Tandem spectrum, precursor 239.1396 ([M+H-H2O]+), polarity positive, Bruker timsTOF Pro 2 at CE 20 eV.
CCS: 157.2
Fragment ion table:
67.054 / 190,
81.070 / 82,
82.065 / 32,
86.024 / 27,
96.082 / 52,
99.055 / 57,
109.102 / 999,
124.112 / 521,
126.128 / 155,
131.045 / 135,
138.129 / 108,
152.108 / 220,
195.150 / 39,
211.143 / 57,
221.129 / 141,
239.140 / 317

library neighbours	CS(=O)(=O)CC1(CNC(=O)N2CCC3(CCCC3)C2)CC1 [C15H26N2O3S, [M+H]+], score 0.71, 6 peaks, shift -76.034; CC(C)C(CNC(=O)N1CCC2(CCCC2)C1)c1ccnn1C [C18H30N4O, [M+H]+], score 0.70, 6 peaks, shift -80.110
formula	C12H20N2O4
smiles	CCCC1(O)CCN(C(=O)C2COC(=O)N2)CC1
